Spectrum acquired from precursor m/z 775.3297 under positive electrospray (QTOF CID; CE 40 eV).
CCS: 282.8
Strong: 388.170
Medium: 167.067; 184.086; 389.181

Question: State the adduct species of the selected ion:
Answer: [2M+H]+
Question: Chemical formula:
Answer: C20H25N3O3S
Question: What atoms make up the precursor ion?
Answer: C40H51N6O6S2+
